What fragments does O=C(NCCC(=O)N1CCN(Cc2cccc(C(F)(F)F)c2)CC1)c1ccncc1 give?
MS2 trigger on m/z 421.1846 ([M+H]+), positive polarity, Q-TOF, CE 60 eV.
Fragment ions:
106.0290 100 C6H4NO+
159.0421 94 C8H6F3+
123.0557 36 C6H7N2O+
135.0557 22 C7H7N2O+
78.0341 16 C5H4N+
85.0759 13 C4H9N2+
245.1266 7 C12H16F3N2+
109.0448 6 C7H6F+
202.0835 3 C10H11F3N+
